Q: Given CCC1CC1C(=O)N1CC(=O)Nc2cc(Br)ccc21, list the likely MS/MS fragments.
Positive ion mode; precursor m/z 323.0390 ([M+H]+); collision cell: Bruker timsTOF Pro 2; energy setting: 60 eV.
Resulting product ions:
118.053 <100>
196.971 <30>
224.968 <18>
93.057 <11>
91.042 <9>
155.061 <8>
130.067 <8>
201.067 <7>
145.077 <7>
146.050 <6>
173.072 <6>
159.093 <5>
